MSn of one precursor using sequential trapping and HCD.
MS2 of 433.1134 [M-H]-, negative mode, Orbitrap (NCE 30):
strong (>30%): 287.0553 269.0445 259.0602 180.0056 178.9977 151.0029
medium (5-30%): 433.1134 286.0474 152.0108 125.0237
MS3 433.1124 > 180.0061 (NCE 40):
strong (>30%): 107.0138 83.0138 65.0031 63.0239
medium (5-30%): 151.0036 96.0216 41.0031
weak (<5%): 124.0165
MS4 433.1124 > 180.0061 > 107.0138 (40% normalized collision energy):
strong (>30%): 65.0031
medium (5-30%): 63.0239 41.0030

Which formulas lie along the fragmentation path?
C21H21O10- -(C13H17O5)-> C8H4O5- -(C2HO3)-> C6H3O2-
Question: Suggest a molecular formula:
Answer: C21H22O10
Question: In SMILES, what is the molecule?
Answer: CC1OC(OC2C(=O)c3c(O)cc(O)cc3OC2c2ccc(O)cc2)C(O)C(O)C1O
Question: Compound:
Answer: Isoengeletin
Question: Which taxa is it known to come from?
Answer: Vitis vinifera, Smilax glabra, among others
